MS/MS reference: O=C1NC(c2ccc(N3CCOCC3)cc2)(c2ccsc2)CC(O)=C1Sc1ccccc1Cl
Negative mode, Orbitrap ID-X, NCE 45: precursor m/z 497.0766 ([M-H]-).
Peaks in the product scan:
497.0742  100, 461.0993  30, 377.0950  39,
142.9723  65
